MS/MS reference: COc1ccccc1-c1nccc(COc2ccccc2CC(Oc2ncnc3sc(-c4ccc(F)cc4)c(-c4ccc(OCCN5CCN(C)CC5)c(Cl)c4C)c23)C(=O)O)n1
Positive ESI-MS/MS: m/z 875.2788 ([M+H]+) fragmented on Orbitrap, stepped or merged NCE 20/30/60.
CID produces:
58.065,57 = C3H8N+
70.065,76 = C4H8N+
84.081,63 = C5H10N+
98.084,23 = C5H10N2+
127.123,48 = C7H15N2+
200.095,58
335.139,55
513.152,100
